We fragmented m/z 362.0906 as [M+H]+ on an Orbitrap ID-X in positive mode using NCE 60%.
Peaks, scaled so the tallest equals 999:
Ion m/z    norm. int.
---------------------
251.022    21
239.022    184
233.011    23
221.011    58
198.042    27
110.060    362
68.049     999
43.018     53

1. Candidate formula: C17H16ClN3O4
2. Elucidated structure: COC(=O)c1c(NCc2c(C)noc2C)c2cccc(Cl)c2[nH]c1=O
